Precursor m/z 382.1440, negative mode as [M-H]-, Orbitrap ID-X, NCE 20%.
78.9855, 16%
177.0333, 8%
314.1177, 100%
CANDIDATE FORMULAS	C16H27ClFNO6 (+0.5 ppm), C17H25N3O5S (-0.6 ppm), C15H19F2N7O3 (-1.2 ppm), C14H23F6NO4 (-4.8 ppm); 49 CHNOPSFCl formulas within 5 ppm
FORMULA	C17H25N3O5S
SMILES	O=C(NCCN1CCS(=O)(=O)CC1)C1CCCCN1C(=O)c1ccco1
